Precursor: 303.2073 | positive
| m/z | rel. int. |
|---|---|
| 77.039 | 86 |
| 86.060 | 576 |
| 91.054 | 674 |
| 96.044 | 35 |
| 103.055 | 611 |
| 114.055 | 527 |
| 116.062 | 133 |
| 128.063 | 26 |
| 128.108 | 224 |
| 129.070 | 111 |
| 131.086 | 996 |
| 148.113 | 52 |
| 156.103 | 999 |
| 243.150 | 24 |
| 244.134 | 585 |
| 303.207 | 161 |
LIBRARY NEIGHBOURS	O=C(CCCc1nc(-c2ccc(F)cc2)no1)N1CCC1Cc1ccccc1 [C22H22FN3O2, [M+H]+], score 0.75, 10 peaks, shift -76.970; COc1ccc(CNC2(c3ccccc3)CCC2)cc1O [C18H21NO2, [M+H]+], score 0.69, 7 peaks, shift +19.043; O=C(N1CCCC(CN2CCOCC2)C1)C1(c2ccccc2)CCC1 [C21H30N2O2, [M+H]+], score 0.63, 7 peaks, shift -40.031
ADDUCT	[M+H]+
FORMULA	C18H26N2O2
FRAGMENTS	244.134 C15H18NO2+; 156.103 C8H14NO2+; 131.086 C10H11+; 103.055 C8H7+; 91.054 C7H7+
DIAGNOSTIC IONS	77.039 = phenyl
RDBE	7
SMILES	CC(C)NC(=O)CCCC(=O)NCC1(c2ccccc2)CC1
INSTRUMENT	Bruker timsTOF Pro 2
COLLISION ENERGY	20/40/60 eV combined
CCS	178.6
